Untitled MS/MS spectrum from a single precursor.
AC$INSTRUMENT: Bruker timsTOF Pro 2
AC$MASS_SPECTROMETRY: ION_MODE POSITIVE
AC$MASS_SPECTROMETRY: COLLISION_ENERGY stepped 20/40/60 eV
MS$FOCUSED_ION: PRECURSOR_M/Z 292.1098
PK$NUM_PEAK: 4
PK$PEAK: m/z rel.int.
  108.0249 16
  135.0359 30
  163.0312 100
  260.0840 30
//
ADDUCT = [M+H]+
FORMULA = C14H14FN3O3
SMILES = COC(=O)C1(CNC(=O)c2ccc3[nH]cnc3c2F)CC1
